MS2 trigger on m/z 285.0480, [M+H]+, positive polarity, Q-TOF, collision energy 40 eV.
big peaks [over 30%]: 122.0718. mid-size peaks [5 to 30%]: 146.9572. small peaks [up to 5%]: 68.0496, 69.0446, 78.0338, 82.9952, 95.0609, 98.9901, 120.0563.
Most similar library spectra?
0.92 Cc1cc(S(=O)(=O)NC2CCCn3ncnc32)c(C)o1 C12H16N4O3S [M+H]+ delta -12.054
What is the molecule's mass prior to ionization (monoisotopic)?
284.0402
Deduce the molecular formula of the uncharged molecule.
C10H12N4O2S2
Which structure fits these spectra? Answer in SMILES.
O=S(=O)(NC1CCCn2ncnc21)c1cccs1
Best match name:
N-{5H,6H,7H,8H-[1,2,4]triazolo[1,5-a]pyridin-8-yl}thiophene-2-sulfonamide
